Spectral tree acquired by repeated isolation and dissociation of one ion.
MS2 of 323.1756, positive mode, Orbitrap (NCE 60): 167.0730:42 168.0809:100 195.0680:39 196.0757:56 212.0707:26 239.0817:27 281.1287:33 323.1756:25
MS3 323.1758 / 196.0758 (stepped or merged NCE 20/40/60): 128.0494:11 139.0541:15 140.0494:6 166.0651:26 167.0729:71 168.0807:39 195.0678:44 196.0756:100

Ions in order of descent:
C20H23N2O2+, minus C7H13NO gives C13H10NO+
Adduct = [M+H]+
Formula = C20H22N2O2
Smiles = CCCCCCNC(=O)c1cc(-c2ccco2)nc2ccccc12
